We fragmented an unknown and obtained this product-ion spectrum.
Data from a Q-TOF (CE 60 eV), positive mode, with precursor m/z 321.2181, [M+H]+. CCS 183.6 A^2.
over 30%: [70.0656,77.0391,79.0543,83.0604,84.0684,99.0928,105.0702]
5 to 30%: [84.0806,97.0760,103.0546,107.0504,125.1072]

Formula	C18H28N2O3
Groups	amide, alcohol, tertiary amine, benzene ring, piperazine
Smiles	CC(C)(C)C(=O)N1CCN(CC(O)COc2ccccc2)CC1
